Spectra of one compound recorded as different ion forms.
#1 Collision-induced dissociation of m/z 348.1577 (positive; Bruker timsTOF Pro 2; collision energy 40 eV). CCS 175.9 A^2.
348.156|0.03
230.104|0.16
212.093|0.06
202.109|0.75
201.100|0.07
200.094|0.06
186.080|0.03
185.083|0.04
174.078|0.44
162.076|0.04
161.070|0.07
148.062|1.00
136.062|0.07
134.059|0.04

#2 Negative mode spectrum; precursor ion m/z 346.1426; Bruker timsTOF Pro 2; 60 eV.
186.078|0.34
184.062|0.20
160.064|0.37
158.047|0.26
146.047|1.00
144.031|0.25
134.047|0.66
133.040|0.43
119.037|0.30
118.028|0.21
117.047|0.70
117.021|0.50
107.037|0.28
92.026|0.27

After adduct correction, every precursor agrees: 347.1504 from 348.1577 as [M+H]+; 347.1499 from 346.1426 as [M-H]-.
Question: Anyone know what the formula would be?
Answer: C18H17N7O
Question: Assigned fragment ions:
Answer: from the [M-H]- precursor, 160.064 C7H6N5-, 146.047 C6H4N5-, 134.047 C5H4N5-, 117.047 C7H5N2-, 117.021 C5HN4-
Question: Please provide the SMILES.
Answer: c1nc2ncnc(N3CCC(c4nc(-c5ccccc5)no4)CC3)c2[nH]1
